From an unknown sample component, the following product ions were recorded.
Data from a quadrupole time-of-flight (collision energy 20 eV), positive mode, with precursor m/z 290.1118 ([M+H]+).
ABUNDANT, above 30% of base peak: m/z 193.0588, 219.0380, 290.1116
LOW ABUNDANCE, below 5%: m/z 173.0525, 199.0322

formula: C12H14F3N3O2
smiles: COc1cc(C(F)(F)F)ncc1NC(=O)NCC1CC1
